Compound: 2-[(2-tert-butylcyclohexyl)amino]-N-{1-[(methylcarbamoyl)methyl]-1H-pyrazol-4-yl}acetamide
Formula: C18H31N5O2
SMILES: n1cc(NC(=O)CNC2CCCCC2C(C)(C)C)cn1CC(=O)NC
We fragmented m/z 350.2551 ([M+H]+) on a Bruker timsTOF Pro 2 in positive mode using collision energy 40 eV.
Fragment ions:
155.0935/100
96.0559/25
83.0856/15
212.1143/6
153.0779/3
97.1012/2
Ion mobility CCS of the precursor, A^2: 188.4
